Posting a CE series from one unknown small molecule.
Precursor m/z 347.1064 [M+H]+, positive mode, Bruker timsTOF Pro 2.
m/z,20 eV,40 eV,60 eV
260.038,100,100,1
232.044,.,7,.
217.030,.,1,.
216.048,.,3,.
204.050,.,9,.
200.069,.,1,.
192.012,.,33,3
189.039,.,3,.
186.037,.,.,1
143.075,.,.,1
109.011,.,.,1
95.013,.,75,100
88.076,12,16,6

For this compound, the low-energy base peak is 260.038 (C13H10NO3S+) and the high-energy base peak is 95.013 (C5H3O2+).
Formula	C17H18N2O4S
Smiles	O=C(Nc1sc2c(c1C(=O)N1CCOCC1)CCC2)c1ccco1
